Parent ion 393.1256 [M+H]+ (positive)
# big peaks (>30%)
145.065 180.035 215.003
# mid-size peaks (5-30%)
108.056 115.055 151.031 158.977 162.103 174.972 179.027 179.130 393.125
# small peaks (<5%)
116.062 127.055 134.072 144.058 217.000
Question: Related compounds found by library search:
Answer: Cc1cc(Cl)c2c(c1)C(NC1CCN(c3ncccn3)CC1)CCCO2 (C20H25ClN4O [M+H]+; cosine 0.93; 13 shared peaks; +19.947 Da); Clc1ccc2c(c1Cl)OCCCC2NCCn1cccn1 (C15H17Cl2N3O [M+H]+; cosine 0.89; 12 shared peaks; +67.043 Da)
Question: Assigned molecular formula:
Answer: C19H22Cl2N4O
Question: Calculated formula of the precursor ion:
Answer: C19H23Cl2N4O+
Question: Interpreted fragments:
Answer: 215.003 C10H9Cl2O+; 162.103 C9H12N3+; 145.065 C10H9O+
Question: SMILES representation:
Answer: Clc1ccc2c(c1Cl)OCCCC2NC1CCN(c2ncccn2)CC1
Question: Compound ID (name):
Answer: N-(8,9-dichloro-2,3,4,5-tetrahydro-1-benzoxepin-5-yl)-1-(pyrimidin-2-yl)piperidin-4-amine
Question: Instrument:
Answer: Bruker timsTOF Pro 2
Question: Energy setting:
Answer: stepped 20/40/60 eV
Question: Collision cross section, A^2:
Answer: 189.4
